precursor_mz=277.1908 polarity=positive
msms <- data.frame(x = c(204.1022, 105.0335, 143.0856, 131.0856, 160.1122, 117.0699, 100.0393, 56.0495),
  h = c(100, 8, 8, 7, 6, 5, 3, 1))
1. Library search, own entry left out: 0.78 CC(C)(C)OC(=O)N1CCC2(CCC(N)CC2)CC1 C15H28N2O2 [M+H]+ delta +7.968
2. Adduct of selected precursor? [M+H]+
3. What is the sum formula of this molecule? C16H24N2O2
4. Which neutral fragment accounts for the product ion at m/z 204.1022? C4H11N
5. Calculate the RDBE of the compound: 6
6. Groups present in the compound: primary amine, carbamate, benzene ring, piperidine
7. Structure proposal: CC(C)(C)OC(=O)N1CCC(N)(c2ccccc2)CC1
8. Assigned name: tert-butyl 4-amino-4-phenylpiperidine-1-carboxylate
9. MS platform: Orbitrap ID-X
10. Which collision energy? NCE 20
